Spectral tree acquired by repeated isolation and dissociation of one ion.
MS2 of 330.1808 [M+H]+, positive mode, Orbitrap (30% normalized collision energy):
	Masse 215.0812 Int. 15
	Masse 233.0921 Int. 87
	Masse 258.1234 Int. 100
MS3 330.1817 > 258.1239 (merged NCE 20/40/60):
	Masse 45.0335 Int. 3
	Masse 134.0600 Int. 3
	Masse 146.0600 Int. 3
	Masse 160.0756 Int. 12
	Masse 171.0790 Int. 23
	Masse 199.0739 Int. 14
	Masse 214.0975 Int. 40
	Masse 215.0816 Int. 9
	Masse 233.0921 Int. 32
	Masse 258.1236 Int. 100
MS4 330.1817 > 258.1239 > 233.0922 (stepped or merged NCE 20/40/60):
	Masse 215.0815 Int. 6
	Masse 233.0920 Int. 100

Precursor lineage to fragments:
C18H24N3O3+ -(C4H8O)-> C14H16N3O2+
Q: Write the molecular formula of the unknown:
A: C18H23N3O3
Q: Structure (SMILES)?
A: COc1cccc(-c2nc(C(=O)N3CCOCC3(C)C)c(C)[nH]2)c1
